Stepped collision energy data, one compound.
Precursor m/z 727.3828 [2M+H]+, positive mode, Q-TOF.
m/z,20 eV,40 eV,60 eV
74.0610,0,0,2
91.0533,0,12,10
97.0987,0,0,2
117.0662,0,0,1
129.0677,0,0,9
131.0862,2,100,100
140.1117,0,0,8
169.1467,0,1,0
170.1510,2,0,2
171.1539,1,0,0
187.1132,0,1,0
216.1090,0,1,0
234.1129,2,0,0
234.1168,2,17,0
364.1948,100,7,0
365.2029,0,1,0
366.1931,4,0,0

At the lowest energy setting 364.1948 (C20H30NO3S+) is the base peak; at the highest, 131.0862 (C10H11+) is.
1. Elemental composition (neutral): C20H29NO3S
2. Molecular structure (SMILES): CC1CCCCC1NC(=O)C(C)S(=O)(=O)Cc1ccccc1C1CC1
